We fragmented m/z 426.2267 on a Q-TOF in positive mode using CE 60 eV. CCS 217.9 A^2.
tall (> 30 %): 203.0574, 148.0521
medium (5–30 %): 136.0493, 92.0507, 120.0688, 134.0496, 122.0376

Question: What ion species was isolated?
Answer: [M+NH4]+
Question: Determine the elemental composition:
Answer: C21H24N6O3
Question: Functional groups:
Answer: amide, benzene ring, pyrazole
Question: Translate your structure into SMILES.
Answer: Cc1ccc(NC(=O)C(C)(C)C)cc1NC(=O)c1cnn(-c2ccc(=O)[nH]n2)c1C
